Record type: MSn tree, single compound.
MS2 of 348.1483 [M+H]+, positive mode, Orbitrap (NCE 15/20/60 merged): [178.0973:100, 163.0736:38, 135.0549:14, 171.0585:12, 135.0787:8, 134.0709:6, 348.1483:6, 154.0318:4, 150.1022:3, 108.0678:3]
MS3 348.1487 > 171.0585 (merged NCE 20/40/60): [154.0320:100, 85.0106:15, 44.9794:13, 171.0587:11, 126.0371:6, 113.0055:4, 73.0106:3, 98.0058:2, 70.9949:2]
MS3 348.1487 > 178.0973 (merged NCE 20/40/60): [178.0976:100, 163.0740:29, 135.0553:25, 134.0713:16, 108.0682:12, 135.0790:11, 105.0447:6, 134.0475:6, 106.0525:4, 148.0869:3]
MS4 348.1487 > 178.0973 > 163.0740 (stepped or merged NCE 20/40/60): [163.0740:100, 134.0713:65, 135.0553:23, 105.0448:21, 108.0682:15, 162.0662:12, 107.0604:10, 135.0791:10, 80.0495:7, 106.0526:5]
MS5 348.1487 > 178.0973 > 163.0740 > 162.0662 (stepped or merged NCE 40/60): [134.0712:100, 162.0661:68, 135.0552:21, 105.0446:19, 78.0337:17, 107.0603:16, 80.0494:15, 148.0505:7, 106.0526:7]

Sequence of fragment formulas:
C16H22N5O2S+ -(C9H11N3O)-> C7H11N2OS+
C16H22N5O2S+ -(C7H10N2OS)-> C9H12N3O+ -(CH3)-> C8H9N3O+ -(H)-> C8H8N3O+
Q: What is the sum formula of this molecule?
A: C16H21N5O2S
Q: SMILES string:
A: Cc1ccc(NC(=O)NCc2nc3c(s2)COCC3)c(N(C)C)n1
